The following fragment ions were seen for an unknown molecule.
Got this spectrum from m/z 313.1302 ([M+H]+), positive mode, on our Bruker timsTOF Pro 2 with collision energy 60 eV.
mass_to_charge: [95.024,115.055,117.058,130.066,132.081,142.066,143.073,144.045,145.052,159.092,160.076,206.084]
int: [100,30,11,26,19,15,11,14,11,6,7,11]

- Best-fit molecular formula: C16H16N4O3
- SMILES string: c1cccc2c(CC(NC(=O)c3cc[nH]n3)C(=O)OC)c[nH]c12
